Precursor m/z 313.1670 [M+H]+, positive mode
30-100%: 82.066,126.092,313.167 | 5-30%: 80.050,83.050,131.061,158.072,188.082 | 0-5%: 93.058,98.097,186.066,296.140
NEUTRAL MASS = 312.1586
FORMULA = C17H20N4O2
PRECURSOR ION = C17H21N4O2+
FRAGMENTS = 188.082 C10H10N3O+, 126.092 C7H12NO+, 83.050 C5H7O+, 82.066 C5H8N+, 80.050 C5H6N+
SMILES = O=C(CC1CCNCC1)Nc1ccc(Oc2cnccn2)cc1
INSTRUMENT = Bruker timsTOF Pro 2
COLLISION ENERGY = stepped 20/40/60 eV
CCS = 187.3
